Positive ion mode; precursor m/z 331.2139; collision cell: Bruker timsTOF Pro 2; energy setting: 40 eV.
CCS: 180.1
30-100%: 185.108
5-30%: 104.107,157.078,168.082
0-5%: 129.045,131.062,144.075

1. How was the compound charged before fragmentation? [M+H]+
2. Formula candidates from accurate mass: C13H29F3N4S (+0.4 ppm), C18H26N4O2 (+3.2 ppm), C12H28F2N4O4 (-3.8 ppm), C13H26F4N4O (+7.1 ppm); 19 CHNOPSFCl formulas within 10 ppm
3. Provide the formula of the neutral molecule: C18H26N4O2
4. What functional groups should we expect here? alcohol, aniline nitrogen, nitrile, urea, benzene ring, piperidine
5. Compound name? 1-[1-(2-cyanophenyl)piperidin-3-yl]-3-[(2S)-1-hydroxy-3-methylbutan-2-yl]urea
6. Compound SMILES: CC(C)C(CO)NC(=O)NC1CCCN(c2ccccc2C#N)C1
